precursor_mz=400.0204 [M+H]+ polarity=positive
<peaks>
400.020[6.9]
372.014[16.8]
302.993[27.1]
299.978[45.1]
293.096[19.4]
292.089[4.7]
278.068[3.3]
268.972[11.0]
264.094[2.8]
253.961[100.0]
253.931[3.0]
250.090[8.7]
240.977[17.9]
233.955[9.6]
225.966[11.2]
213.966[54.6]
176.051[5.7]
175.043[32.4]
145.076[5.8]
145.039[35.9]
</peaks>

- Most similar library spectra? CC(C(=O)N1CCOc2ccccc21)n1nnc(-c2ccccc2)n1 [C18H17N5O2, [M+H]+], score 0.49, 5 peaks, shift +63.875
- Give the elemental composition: C17H11BrFN5O
- Parent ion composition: C17H12BrFN5O+
- What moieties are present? benzene ring; aryl fluoride; aryl bromide
- Deduced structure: Cc1c(-c2nc(-c3ccccc3)no2)nnn1-c1ccc(Br)cc1F
- Instrument: Orbitrap ID-X
- Collision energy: NCE 20%
